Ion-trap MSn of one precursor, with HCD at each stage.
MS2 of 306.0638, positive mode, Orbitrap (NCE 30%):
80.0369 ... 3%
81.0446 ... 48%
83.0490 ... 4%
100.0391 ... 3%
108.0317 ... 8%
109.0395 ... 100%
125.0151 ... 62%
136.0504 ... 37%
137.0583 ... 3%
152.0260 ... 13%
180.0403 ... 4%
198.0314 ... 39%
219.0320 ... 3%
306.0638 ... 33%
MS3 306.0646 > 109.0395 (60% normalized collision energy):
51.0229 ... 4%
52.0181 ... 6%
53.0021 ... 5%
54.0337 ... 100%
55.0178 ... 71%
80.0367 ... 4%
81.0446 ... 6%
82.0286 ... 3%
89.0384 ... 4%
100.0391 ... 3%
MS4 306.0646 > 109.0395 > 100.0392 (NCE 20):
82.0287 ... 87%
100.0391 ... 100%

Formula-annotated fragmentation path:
C14H13ClN3O3+ -(C9H8ClNO2)-> C5H5N2O+
Adduct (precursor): [M+H]+
Chemical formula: C14H12ClN3O3
Write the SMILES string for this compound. O=C(O)CN(Cc1ccc(Cl)cc1)C(=O)c1ccnnc1
